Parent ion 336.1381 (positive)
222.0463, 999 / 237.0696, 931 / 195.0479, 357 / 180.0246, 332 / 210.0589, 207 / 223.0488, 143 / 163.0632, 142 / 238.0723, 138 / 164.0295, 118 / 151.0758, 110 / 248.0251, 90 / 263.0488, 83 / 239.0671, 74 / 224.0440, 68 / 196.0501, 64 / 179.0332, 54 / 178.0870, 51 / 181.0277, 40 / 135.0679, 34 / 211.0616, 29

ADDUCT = [M+H]+
CANDIDATE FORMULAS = C16H21N3O3S (+1.4 ppm), C9H18FN9O2S (+6.0 ppm), C15H24Cl2FN3 (-6.9 ppm), C16H18FN3O4 (+8.0 ppm); 57 CHNOPSFCl formulas within 10 ppm
FORMULA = C16H21N3O3S
SMILES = COc1ccc(-c2csc(NC(=O)NC(C)(C)C)n2)c(OC)c1
INSTRUMENT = Bruker timsTOF Pro 2
COLLISION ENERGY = 40 eV
CCS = 181.6
